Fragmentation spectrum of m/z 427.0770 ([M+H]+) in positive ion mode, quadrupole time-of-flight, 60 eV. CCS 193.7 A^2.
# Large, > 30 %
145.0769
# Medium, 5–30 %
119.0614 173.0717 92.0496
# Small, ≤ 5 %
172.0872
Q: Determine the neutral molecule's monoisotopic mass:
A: 426.0691
Q: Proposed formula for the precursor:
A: C20H20BrN4O2+
Q: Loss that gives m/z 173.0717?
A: C10H11BrN2O
Q: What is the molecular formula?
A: C20H19BrN4O2
Q: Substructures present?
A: amide, lactam, benzene ring, pyridine, piperazine, imidazole, aryl bromide
Q: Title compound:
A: 3-(4-bromophenyl)-4-(2-{8-methylimidazo[1,2-a]pyridin-2-yl}acetyl)piperazin-2-one
Q: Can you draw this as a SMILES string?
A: Cc1cccn2cc(CC(=O)N3CCNC(=O)C3c3ccc(Br)cc3)nc12
